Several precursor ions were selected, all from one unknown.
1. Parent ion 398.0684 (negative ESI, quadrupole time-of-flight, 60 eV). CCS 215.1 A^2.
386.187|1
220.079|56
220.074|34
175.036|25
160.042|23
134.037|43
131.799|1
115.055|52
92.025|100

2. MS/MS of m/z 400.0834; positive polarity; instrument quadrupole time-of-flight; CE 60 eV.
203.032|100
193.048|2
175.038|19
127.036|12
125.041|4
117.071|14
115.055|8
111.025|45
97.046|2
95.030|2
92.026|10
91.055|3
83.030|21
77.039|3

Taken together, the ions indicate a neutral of 399.0757 from 398.0684 as [M-H]-; 399.0761 from 400.0834 as [M+H]+.
Formula: C18H16F3NO4S
Fragments: from the [M+H]+ precursor, 175.038 C8H6F3O+; 83.030 C2H5F2O+
Smiles: O=C(NC1CS(=O)(=O)Cc2ccccc21)c1ccc(OCC(F)(F)F)cc1
